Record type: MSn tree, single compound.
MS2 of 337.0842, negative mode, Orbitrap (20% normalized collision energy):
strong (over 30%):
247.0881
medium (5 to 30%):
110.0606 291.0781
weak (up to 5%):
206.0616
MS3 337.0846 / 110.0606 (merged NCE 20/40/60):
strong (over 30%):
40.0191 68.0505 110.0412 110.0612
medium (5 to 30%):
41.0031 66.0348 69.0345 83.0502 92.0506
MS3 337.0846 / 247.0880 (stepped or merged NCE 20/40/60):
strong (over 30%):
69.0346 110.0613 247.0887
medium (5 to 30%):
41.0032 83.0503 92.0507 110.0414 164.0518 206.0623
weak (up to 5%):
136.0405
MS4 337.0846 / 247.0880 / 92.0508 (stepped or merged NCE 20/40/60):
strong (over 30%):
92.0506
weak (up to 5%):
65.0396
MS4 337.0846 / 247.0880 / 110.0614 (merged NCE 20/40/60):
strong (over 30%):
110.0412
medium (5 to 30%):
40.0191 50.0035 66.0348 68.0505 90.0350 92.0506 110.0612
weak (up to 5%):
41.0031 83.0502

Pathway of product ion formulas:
C15H14FN2O6-, minus C9H6FNO5 gives C6H8NO-
C15H14FN2O6-, minus C2H2O4 gives C13H12FN2O2-, minus C7H6FNO2 gives C6H6N-
C15H14FN2O6-, minus C2H2O4 gives C13H12FN2O2-, minus C7H4FNO gives C6H8NO-
Ionization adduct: [M+HCOO]-
Provide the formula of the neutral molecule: C14H13FN2O4
Enter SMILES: c1(CC(=O)Nc2ccc(F)c(C(=O)O)c2)c(C)noc1C
